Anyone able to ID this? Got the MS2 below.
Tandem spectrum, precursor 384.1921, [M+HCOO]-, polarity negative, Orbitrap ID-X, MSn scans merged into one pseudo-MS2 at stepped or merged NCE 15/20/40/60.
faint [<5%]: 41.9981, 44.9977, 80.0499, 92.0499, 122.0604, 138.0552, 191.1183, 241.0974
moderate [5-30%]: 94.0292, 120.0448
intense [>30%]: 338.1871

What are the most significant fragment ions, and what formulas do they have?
338.1871 C20H24N3O2-; 120.0448 C7H6NO-; 94.0292 C5H4NO-
Mass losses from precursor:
CH2O2 (formic acid from the adduct) to 338.1871
Deduce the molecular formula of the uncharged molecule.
C20H25N3O2
Identify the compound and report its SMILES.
CCc1ccc(NC(=O)c2ccc(=O)n(CCN3CCCC3)c2)cc1
Give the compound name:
N-(4-ETHYLPHENYL)-6-OXO-1-[2-(PYRROLIDIN-1-YL)ETHYL]-1,6-DIHYDROPYRIDINE-3-CARBOXAMIDE
